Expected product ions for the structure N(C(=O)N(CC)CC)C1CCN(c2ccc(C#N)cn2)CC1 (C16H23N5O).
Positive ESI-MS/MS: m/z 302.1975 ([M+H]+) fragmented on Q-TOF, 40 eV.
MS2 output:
72.0448 / 24 C3H6NO+
74.0969 / 9 C4H12N+
100.0762 / 46 C5H10NO+
103.0294 / 7 C6H3N2+
130.0408 / 4 C7H4N3+
132.0559 / 100 C7H6N3+
144.0556 / 3 C8H6N3+
157.0634 / 3
158.0720 / 36 C9H8N3+
184.0881 / 10 C11H10N3+
186.1031 / 45 C11H12N3+
229.1086 / 9 C12H13N4O+
